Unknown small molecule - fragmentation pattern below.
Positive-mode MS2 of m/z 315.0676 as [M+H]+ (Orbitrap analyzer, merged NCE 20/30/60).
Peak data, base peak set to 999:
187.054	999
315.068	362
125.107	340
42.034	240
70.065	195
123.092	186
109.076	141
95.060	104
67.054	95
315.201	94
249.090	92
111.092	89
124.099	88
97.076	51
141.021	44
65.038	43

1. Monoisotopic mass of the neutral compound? 314.0604
2. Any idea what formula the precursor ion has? C12H16ClN4O2S+
3. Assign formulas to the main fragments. 187.054 C7H11N2O2S+; 125.107 C7H13N2+; 124.099 C7H12N2+; 123.092 C7H11N2+; 111.092 C6H11N2+; 109.076 C6H9N2+; 97.076 C5H9N2+; 95.060 C5H7N2+
4. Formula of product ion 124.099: C7H12N2+
5. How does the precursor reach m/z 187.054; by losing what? C5H5ClN2
6. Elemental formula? C12H15ClN4O2S
7. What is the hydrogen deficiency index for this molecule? 7
8. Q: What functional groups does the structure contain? aniline nitrogen; sulfonamide; pyridine; pyrazole; aryl chloride
9. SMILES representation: c1(C)nn(CC)c(C)c1S(=O)(=O)Nc1ncccc1Cl
10. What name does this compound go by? N-(3-chloropyridin-2-yl)-1-ethyl-3,5-dimethyl-1H-pyrazole-4-sulfonamide
